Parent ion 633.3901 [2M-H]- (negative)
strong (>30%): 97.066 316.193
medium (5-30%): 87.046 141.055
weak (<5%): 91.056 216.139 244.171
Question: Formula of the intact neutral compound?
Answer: C19H27NO3
Question: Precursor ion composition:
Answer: C38H53N2O6-
Question: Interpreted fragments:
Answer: 316.193 C19H26NO3-, 141.055 C7H9O3-, 97.066 C6H9O-
Question: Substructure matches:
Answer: carboxylic acid; amide; benzene ring; piperidine
Question: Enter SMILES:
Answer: CC(C)(CCC(=O)O)C(=O)N1CCC(Cc2ccccc2)CC1
Question: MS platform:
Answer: Bruker timsTOF Pro 2
Question: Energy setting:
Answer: 60 eV
Question: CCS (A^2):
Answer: 255.0
